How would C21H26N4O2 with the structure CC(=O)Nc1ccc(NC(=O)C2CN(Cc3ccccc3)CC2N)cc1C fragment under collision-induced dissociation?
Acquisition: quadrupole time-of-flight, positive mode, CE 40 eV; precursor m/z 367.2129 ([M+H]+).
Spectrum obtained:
# high (over 30%)
91.055 [C7H7+]; 219.114 [C12H15N2O2+]
# mid (5 to 30%)
96.045 [C5H6NO+]; 106.066 [C7H8N+]; 132.081 [C9H10N+]; 149.108 [C9H13N2+]; 161.108 [C10H13N2+]; 165.103 [C9H13N2O+]; 174.092 [C11H12NO+]; 177.103 [C10H13N2O+]; 201.103 [C12H13N2O+]
# low (up to 5%)
231.114 [C13H15N2O2+]
